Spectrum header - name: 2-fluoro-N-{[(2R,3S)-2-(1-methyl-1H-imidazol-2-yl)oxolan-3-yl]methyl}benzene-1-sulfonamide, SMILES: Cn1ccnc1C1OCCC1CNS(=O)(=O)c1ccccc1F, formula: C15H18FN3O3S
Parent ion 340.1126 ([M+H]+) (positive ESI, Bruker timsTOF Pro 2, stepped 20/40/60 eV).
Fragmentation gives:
large [above 30% of base peak]: 153.103; 340.113. medium [5-30%]: 95.030; 107.061; 121.077; 122.085; 123.092; 135.092; 158.992. small [below 5%]: 120.069; 133.077; 165.103.
Ion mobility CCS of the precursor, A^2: 171.2
